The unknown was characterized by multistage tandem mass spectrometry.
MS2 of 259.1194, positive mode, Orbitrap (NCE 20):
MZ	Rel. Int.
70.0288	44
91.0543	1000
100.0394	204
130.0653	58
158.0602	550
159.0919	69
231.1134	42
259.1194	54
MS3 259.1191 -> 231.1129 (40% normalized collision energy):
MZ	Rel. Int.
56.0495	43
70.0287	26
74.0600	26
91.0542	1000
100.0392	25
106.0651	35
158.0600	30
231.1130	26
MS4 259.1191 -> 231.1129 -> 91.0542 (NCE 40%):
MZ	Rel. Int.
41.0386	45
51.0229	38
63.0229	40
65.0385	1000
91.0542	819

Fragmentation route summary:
C13H15N4O2+ -(N2)-> C13H15N2O2+ -(C6H8N2O2)-> C7H7+
Q: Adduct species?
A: [M+H]+
Q: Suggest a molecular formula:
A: C13H14N4O2
Q: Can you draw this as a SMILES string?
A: O=C(c1cn(Cc2ccccc2)nn1)N1CC(O)C1
